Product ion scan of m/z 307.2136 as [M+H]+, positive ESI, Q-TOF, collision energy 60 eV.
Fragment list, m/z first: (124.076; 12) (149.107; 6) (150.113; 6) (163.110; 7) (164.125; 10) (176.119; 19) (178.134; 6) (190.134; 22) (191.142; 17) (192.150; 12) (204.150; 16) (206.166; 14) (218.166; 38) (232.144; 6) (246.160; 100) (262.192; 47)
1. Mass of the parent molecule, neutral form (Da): 306.2056
2. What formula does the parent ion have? C16H27N4O2+
3. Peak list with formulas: 262.192 C15H24N3O+, 246.160 C14H20N3O+, 218.166 C13H20N3+
4. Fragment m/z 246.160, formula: C14H20N3O+
5. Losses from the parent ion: CH3NO (formamide (or NH3 + CO)) to 262.192
6. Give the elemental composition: C16H26N4O2
7. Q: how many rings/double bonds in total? 6
8. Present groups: amide, alcohol, piperidine, pyrimidine
9. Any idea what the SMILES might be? CC(C)c1cc(N2CCCC(O)(C(N)=O)C2)nc(C(C)C)n1
10. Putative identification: 1-[2,6-bis(propan-2-yl)pyrimidin-4-yl]-3-hydroxypiperidine-3-carboxamide
